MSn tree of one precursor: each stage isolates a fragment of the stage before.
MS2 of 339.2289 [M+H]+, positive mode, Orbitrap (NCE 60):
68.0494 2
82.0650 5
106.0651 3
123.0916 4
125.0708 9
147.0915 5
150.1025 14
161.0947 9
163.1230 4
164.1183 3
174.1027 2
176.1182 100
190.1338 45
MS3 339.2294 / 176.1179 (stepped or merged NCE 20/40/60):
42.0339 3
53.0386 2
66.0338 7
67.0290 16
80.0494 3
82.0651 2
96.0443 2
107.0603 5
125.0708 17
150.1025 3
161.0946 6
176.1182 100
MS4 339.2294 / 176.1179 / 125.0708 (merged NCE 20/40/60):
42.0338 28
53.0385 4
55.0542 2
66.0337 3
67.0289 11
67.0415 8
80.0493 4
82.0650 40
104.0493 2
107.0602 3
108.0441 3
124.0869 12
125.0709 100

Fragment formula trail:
C19H27N6+, minus C9H13N3 gives C10H14N3+
1. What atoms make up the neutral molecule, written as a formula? C19H26N6
2. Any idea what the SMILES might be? Cc1cc(C)nc(N2CCN(c3nc(C4CC4)nc(C)c3C)CC2)n1
